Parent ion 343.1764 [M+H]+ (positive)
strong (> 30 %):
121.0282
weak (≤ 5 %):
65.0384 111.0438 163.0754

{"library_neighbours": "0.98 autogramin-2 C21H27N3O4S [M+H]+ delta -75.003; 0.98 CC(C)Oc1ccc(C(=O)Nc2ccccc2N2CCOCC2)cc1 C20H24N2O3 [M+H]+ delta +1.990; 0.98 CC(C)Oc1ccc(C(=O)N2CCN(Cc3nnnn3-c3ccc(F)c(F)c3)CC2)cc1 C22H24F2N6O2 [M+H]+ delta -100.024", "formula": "C18H22N4O3", "fragments": "121.0282 C7H5O2+", "smiles": "c1(OC(C)C)ccc(C(=O)Nc2nn(C)c3c2C(C)CC(=O)N3)cc1", "instrument": "Orbitrap ID-X", "collision_energy": "60% (normalized)"}
